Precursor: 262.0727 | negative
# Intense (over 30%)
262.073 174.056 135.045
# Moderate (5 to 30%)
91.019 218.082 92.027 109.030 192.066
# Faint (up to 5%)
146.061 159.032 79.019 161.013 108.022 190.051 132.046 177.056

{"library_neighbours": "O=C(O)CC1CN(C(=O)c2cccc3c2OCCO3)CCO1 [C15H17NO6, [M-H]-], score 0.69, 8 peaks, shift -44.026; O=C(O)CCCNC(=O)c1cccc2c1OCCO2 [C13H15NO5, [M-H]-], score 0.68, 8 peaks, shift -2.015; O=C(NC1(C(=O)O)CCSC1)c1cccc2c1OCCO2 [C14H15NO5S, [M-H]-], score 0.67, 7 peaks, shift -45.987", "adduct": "[M-H]-", "formula": "C13H13NO5", "fragments": "218.082 C12H12NO3-, 174.056 C10H8NO2-, 135.045 C8H7O2-, 92.027 C6H4O-, 91.019 C6H3O-", "smiles": "O=C(NC1(C(=O)O)CC1)c1cccc2c1OCCO2", "instrument": "Bruker timsTOF Pro 2", "collision_energy": "stepped 20/40/60 eV", "ccs": "162.8"}
